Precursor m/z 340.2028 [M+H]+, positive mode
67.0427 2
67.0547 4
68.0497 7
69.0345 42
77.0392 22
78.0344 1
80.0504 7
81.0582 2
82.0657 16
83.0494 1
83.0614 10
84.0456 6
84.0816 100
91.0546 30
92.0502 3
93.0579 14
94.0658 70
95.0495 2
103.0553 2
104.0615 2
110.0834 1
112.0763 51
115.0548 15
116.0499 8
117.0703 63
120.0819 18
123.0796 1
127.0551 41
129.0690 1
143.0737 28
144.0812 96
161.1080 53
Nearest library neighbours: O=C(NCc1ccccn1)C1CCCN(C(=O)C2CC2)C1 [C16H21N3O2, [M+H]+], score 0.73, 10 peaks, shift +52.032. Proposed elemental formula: C20H25N3O2. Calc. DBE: 10. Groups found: amide, benzene ring, piperidine. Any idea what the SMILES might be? O=C(C1CC1)N1CCC(c2nc(CCCc3ccccc3)no2)CC1. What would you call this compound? 1-cyclopropanecarbonyl-4-[3-(3-phenylpropyl)-1,2,4-oxadiazol-5-yl]piperidine. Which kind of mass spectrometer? Bruker timsTOF Pro 2. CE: 60 eV. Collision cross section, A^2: 176.7.
